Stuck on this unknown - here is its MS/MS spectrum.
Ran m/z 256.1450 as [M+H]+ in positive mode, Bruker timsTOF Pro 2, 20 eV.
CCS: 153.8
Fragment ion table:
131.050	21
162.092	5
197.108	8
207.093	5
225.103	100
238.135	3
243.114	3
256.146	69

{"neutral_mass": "255.1372", "precursor_ion": "C15H18N3O+", "fragments": "225.103 C14H13N2O+; 207.093 C14H11N2+; 197.108 C13H13N2+; 162.092 C10H12NO+; 131.050 C9H7O+", "neutral_losses": "CH5N (methylamine) to 225.103", "formula": "C15H17N3O", "rdbe": "9", "groups": "amide; benzene ring; pyridine", "smiles": "O=C(NC)c1cccc(CCNc2ccccn2)c1"}
